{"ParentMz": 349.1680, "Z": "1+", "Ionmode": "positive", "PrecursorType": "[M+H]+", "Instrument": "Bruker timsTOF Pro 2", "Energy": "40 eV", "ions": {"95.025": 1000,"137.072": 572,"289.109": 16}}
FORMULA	C17H21FN4O3
GROUPS	amide; benzene ring; pyrazole; aryl fluoride
SMILES	CC(C)n1ccc(C(=O)Nc2ccc(OCC(=O)N(C)C)cc2F)n1
